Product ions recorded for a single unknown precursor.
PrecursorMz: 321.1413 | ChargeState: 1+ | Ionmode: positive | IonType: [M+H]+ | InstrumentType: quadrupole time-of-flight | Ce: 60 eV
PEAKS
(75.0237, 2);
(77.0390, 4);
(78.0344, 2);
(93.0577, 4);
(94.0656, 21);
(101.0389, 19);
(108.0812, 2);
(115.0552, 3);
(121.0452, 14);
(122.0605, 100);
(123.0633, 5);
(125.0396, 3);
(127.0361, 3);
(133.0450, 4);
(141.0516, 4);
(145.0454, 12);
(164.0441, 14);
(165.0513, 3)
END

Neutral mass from [M+H]+: 321.1413 - 1.0073 = 320.1340 Da.
Note: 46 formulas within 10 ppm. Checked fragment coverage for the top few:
C10H18F2N8S -0.9 ppm, 93%
C17H18F2N2O2 +1.2 ppm, 100%
C17H21FN2OS -5.7 ppm, 100%
Coverage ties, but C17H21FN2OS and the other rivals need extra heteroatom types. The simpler C17H18F2N2O2 is right (+1.2 ppm; RDBE 9).
Annotated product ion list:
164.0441 C10H6F2+, loss of C7H13N2O2
122.0605 C7H8NO+, loss of C10H11F2NO
121.0452 C8H6F+, loss of C9H13FN2O2
101.0389 C8H5+, loss of C9H14F2N2O2
94.0656 C6H8N+, loss of C11H11F2NO2
Substructures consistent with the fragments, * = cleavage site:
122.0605 *C(=O)c1ccc(C)n1C
94.0656 *c1ccc(C)n1C
In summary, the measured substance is Cc1ccc(C(=O)N2CC(O)CC2c2cc(F)ccc2F)n1C, of composition C17H18F2N2O2.
